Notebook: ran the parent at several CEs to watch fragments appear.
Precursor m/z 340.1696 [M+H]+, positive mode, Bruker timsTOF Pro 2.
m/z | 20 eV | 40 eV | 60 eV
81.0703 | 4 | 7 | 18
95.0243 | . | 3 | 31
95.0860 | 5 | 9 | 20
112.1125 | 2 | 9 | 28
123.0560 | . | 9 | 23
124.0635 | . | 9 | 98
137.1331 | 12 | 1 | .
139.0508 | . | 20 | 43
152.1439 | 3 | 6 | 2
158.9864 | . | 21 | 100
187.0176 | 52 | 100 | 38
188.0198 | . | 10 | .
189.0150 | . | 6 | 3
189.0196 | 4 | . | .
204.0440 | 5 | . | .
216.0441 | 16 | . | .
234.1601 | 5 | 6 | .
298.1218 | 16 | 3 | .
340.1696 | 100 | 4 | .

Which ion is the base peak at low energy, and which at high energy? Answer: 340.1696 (C16H26N3O3S+) and 158.9864 (C4H3N2O3S+), respectively.
Fragments	298.1218 C13H20N3O3S+, 158.9864 C4H3N2O3S+, 137.1331 C10H17+, 124.0635 C6H8N2O+, 123.0560 C6H7N2O+, 112.1125 C7H14N+, 95.0860 C7H11+, 95.0243 C4H3N2O+
Formula	C16H25N3O3S
Smiles	C=CCC1N(S(=O)(=O)c2cnn3c2OCCC3)CCCC1(C)C
